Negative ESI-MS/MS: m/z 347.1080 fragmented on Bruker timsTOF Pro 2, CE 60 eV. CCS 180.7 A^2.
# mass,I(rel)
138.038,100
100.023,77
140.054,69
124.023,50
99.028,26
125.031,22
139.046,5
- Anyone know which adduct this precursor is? [M-H]-
- Neutral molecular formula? C17H20N2O4S
- Any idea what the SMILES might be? COc1ccc(CNC(=O)Cc2csc(C(C)C)n2)cc1C(=O)O
